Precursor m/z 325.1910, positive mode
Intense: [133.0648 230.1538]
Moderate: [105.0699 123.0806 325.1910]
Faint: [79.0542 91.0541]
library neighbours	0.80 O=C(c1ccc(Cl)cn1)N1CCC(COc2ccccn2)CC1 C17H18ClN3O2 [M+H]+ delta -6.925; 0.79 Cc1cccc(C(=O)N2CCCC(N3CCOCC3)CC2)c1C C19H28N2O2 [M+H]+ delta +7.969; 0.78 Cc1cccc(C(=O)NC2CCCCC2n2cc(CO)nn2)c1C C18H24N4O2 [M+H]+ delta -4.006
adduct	[M+H]+
neutral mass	324.1838
formula	C20H24N2O2
fragments	230.1538 C15H20NO+, 133.0648 C9H9O+, 105.0699 C8H9+
smiles	Cc1ccc(C)c(C(=O)N2CCCC(COc3ccncc3)C2)c1
instrument	Orbitrap ID-X
collision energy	NCE 15/20/60 merged
